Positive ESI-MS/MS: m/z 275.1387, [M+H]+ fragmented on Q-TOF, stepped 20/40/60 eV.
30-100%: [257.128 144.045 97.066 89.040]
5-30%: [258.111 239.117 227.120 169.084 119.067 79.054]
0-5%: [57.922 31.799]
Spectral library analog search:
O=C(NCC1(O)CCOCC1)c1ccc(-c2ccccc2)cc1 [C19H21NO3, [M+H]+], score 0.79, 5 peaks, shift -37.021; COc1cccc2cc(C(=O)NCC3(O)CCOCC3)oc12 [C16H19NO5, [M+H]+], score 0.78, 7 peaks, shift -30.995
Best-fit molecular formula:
C15H18N2O3
Q: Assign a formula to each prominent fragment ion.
257.128 C15H17N2O2+, 239.117 C15H15N2O+, 144.045 C9H6NO+, 97.066 C6H9O+, 79.054 C6H7+
Proposed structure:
O=C(NCC1(O)CCOCC1)c1cc2ccccc2[nH]1
